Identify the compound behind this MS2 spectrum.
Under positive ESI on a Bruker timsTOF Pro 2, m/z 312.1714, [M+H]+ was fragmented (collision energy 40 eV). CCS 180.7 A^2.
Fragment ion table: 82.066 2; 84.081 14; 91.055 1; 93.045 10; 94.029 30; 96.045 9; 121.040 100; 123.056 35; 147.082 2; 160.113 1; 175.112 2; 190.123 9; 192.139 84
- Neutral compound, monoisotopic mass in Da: 311.1634
- What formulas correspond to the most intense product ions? 192.139 C12H18NO+, 190.123 C12H16NO+, 123.056 C6H7N2O+, 121.040 C6H5N2O+, 96.045 C5H6NO+, 93.045 C5H5N2+, 84.081 C5H10N+
- Formula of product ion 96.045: C5H6NO+
- Best-fit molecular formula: C18H21N3O2
- Structure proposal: c1(C(=O)N2CCC(c3cccc(OC)c3)CC2)cncnc1C
